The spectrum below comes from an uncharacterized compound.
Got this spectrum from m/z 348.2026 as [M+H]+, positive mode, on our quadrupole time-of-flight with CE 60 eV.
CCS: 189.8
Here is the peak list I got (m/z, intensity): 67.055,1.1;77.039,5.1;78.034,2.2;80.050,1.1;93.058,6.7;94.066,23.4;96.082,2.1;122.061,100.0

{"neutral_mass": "347.1957", "precursor_ion": "C17H26N5O3+", "fragments": "122.061 C7H8NO+; 94.066 C6H8N+; 93.058 C6H7N+", "formula": "C17H25N5O3", "rdbe": "8", "groups": "amide, alcohol", "smiles": "Cc1ccn(C)c1C(=O)NCC1CC(c2nn(C)c(=O)n2C)CC1O"}
